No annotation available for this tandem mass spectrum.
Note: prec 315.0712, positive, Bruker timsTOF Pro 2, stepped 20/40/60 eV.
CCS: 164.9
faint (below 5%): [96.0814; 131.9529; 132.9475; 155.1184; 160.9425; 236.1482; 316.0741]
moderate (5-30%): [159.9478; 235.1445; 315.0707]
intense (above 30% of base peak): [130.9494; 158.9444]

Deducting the [M+H]+ adduct from the precursor gives 315.0712 - 1.0073 = 314.0639 Da.
The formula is C13H19BrN2O2 (+3.0 ppm, RDBE 5).
Observed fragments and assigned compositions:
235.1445 C13H19N2O2+, loss of hydrogen bromide (BrH)
158.9444 C5H4BrO+, loss of C8H16N2O
130.9494 C4H4Br+, loss of C9H16N2O2
The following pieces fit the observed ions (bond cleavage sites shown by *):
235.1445 *c1ccc(CN2CCCC(CCC(N)=O)C2)o1
158.9444 *Cc1ccc(Br)o1
The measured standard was 3-{1-[(5-bromofuran-2-yl)methyl]piperidin-3-yl}propanamide (C13H19BrN2O2), SMILES NC(=O)CCC1CCCN(Cc2ccc(Br)o2)C1.
